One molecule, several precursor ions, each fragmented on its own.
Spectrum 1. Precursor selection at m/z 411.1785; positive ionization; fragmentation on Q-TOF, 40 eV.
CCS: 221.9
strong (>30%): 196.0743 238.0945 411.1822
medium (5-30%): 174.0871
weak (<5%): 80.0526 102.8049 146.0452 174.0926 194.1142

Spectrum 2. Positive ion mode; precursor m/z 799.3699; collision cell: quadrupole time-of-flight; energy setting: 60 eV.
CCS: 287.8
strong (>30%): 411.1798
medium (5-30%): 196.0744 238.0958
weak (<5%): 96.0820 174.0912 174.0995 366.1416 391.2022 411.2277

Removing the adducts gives 388.1893 from 411.1785 as [M+Na]+, 388.1903 from 799.3699 as [2M+Na]+.
formula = C23H24N4O2
fragments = from the [2M+Na]+ precursor, 411.1798 C23H24N4NaO2+; 238.0958 C12H13N3NaO+; 196.0744 C11H11NNaO+
smiles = Cc1ccc(-n2nc(C(=O)NC(C)c3ccc4c(c3)CCC(=O)N4)cc2C)cc1
